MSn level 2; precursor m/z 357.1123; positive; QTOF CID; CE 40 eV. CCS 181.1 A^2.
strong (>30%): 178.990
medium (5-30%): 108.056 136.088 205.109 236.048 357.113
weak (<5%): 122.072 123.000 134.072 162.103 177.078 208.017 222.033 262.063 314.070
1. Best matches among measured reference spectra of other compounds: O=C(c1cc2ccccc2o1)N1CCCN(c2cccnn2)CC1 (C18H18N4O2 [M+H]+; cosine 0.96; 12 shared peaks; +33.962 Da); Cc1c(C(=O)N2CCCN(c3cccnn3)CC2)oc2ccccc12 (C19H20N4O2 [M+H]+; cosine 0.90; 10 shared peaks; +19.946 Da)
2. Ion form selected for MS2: [M+H]+
3. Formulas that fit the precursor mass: C12H22Cl2F4N2O (+1.4 ppm), C18H17ClN4O2 (+2.9 ppm), C12H17F4N4O2P (+7.0 ppm); 108 CHNOPSFCl formulas within 10 ppm
4. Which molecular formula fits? C18H17ClN4O2
5. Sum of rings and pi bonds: 12
6. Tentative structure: O=C(c1cc2cc(Cl)ccc2o1)N1CCCN(c2cccnn2)CC1
